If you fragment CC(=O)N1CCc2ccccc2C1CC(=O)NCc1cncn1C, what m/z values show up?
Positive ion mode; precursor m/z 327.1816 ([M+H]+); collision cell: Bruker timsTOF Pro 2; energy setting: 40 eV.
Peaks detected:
(83.0605) 6 <C4H7N2+>; (95.0605) 100 <C5H7N2+>; (132.0812) 94 <C9H10N+>; (154.0976) 2 <C7H12N3O+>; (174.0917) 15 <C11H12NO+>
Collision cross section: 178.7
